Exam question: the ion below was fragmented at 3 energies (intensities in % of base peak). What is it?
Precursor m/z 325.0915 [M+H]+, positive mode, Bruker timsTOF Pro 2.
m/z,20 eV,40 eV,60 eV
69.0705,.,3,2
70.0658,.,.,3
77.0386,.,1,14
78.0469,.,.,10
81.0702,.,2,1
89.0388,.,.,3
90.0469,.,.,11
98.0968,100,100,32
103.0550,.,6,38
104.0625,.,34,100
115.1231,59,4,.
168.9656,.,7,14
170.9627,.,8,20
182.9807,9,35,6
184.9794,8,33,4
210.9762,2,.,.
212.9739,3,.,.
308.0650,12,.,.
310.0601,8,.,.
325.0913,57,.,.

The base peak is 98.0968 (C6H12N+) when the collision energy is low and 104.0625 (C8H8+) when it is high.
{"fragments": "308.0650 C15H19BrNO+, 182.9807 C8H8Br+, 168.9656 C7H6Br+, 115.1231 C6H15N2+, 104.0625 C8H8+, 103.0550 C8H7+, 98.0968 C6H12N+, 90.0469 C7H6+", "formula": "C15H21BrN2O", "smiles": "CC1CC(N)CCN1C(=O)CCc1ccccc1Br"}
